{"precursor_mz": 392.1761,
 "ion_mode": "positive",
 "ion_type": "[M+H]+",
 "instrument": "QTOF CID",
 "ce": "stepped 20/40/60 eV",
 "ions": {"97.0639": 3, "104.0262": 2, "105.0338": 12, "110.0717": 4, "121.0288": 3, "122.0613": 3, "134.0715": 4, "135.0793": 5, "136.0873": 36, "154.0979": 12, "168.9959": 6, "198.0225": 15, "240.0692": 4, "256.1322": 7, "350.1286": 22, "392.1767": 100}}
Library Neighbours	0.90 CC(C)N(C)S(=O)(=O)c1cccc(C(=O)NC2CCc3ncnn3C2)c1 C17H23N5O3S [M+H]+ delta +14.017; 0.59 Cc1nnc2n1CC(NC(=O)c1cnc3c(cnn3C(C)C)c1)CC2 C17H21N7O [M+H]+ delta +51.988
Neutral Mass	391.1678
Candidate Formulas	C13H29NO12 (-0.4 ppm), C18H25N5O3S (+2.6 ppm), C18H28ClF2N3S (+7.1 ppm), C12H30FN5O4S2 (-9.0 ppm); 98 CHNOPSFCl formulas within 10 ppm
Formula	C18H25N5O3S
Precursor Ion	C18H26N5O3S+
Fragments	350.1286 C15H20N5O3S+, 198.0225 C8H8NO3S+, 136.0873 C7H10N3+
Neutral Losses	C3H6 (propene) to 350.1286
Smiles	Cc1nc2n(n1)CC(NC(=O)c1cccc(S(=O)(=O)N(C)C(C)C)c1)CC2
